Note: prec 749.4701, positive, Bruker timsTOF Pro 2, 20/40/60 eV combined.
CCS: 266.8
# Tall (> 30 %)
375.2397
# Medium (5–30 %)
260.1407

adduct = [2M+H]+
neutral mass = 374.2318
formula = C20H30N4O3
fragments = 375.2397 C20H31N4O3+; 260.1407 C14H18N3O2+
smiles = CC1(C)COCCN1CCNC(=O)N1CC2CC(C1)c1cccc(=O)n1C2
